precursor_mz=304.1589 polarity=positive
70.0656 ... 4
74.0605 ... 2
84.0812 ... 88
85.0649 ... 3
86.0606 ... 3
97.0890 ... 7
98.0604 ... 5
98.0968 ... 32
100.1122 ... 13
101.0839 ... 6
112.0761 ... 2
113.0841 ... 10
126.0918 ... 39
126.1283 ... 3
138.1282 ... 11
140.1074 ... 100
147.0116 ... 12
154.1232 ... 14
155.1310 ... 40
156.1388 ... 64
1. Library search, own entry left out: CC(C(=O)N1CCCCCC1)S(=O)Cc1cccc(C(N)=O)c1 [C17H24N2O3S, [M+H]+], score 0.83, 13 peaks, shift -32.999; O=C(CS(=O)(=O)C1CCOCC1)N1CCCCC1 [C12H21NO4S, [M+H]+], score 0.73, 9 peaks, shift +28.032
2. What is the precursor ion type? [M+H]+
3. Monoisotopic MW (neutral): 303.1504
4. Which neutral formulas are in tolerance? C14H25NO4S (+3.9 ppm), C14H26ClN3S (-6.5 ppm), C15H18FN5O (+6.9 ppm); 19 CHNOPSFCl formulas within 10 ppm
5. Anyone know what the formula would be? C14H25NO4S
6. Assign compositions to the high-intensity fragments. 156.1388 C9H18NO+, 140.1074 C8H14NO+, 84.0812 C5H10N+
7. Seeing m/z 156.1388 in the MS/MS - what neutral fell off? C5H8O3S
8. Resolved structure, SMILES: C(=O)(C(C)S(=O)(=O)C1CCOC1C)N1CCCCCC1
9. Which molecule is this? 1-(azepan-1-yl)-2-[(2-methyloxolan-3-yl)sulfonyl]propan-1-one
10. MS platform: Bruker timsTOF Pro 2
11. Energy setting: 40 eV
